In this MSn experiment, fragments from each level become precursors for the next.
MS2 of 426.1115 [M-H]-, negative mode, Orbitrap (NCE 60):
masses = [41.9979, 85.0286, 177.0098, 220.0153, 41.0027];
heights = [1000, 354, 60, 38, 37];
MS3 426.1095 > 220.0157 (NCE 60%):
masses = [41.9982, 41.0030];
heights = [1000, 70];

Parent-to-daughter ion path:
C23H21ClNO5- -(C12H14O3)-> C11H7ClNO2-
1. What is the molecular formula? C23H22ClNO5
2. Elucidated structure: CC(C)(Oc1ccc(CCNC(=O)c2ccc(-c3ccc(Cl)cc3)o2)cc1)C(=O)O
